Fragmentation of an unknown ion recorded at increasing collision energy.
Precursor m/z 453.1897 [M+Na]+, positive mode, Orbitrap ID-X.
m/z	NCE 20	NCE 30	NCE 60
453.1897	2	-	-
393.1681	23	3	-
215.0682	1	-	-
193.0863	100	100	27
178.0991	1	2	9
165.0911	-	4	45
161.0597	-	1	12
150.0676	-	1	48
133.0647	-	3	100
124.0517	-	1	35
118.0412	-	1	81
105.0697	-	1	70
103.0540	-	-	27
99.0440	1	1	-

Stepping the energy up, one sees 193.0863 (C11H13O3+) lose its lead to 133.0647 (C9H9O+).
fragments: 393.1681 C22H26NaO5+, 193.0863 C11H13O3+, 165.0911 C10H13O2+, 161.0597 C10H9O2+, 150.0676 C9H10O2+, 133.0647 C9H9O+, 124.0517 C7H8O2+, 118.0412 C8H6O+
formula: C24H30O7
class: Benzene and substituted derivatives / Benzyloxycarbonyls
np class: Shikimates and Phenylpropanoids > Lignans > Neolignans
name: Maceneolignan H
smiles: COc1cc(CC=C)cc(OC)c1OC(C)C(OC(C)=O)c1ccc(OC)c(OC)c1
